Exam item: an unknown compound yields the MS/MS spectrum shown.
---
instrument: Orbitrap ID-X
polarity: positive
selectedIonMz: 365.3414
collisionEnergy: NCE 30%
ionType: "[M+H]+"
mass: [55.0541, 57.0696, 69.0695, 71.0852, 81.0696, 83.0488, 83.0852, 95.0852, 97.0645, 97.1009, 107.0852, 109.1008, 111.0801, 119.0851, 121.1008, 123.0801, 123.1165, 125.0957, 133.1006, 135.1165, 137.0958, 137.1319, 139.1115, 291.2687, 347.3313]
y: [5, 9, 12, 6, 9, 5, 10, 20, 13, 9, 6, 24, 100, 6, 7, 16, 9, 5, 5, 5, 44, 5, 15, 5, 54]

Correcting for [M+H]+, the parent compound comes out at 365.3414 - 1.0073 = 364.3341 Da.
The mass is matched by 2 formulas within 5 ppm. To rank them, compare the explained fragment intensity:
C24H44O2 0.0 ppm, 97%
C17H41FN6O +4.2 ppm, 5%
Note: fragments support C24H44O2 best. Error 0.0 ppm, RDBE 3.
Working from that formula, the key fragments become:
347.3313 C24H43O+, loss of water (H2O)
137.0958 C9H13O+, loss of C15H32O
111.0801 C7H11O+, loss of C17H34O
109.1008 C8H13+, loss of C16H32O2
95.0852 C7H11+, loss of C17H34O2
Fragmentation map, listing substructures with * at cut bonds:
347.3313 *CCCCCCCCCCCCCCCC1=C(C)C(=O)CCC1(C)C
137.0958 *C1=C(C)C(=O)CCC1(C)C
Identified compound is tCFA15; C24H44O2; CC1=C(CCCCCCCCCCCCCCCO)C(C)(C)CCC1=O
Compound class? Lipids and lipid-like molecules > Fatty Acyls > Fatty alcohols
